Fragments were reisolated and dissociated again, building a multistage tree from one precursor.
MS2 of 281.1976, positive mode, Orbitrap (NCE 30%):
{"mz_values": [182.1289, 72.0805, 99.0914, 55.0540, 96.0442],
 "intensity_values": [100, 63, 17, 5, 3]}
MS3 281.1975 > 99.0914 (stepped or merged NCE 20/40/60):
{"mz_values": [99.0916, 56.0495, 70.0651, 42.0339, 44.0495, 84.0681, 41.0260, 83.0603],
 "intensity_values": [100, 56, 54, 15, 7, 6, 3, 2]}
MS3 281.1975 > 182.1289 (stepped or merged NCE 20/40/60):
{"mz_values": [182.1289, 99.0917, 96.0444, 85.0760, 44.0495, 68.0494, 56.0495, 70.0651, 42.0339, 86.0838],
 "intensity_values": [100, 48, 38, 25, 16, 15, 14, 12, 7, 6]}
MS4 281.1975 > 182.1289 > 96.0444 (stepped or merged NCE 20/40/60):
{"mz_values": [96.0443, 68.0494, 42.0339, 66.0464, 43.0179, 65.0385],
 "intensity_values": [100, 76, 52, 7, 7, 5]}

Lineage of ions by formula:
C14H25N4O2+ -(C9H14N2O2)-> C5H11N2+
C14H25N4O2+ -(C5H9NO)-> C9H16N3O+ -(C4H10N2)-> C5H6NO+
Identify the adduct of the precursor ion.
[M+H]+
Molecular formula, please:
C14H24N4O2
Tentative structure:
Cc1cc(CN2CCN(C(=O)C(N)C(C)C)CC2)on1
